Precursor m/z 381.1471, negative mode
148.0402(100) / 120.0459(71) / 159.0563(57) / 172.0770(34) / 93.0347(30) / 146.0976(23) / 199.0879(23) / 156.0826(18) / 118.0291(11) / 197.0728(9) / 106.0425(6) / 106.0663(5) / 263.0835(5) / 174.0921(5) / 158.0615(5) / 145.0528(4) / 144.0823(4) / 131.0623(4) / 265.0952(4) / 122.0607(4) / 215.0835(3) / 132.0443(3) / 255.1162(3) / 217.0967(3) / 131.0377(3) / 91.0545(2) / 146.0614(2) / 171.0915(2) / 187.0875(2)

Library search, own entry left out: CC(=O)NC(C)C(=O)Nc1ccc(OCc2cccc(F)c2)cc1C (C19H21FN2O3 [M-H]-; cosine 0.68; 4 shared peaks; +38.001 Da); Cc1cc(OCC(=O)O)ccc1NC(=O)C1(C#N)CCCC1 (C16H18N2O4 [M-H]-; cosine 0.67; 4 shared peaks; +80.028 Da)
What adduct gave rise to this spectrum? [M-H]-
Which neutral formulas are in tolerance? C12H27N6O4PS (-2.2 ppm), C13H27ClN6O3S (-2.6 ppm), C21H22N2O5 (+3.9 ppm); 108 CHNOPSFCl formulas within 10 ppm
What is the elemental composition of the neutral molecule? C21H22N2O5
Please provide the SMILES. Cc1ccc(N2CCCC2=O)c(C(=O)NCc2cccc(OCC(=O)O)c2)c1
Instrument: Bruker timsTOF Pro 2
Energy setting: 60 eV
Collision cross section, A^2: 192.4
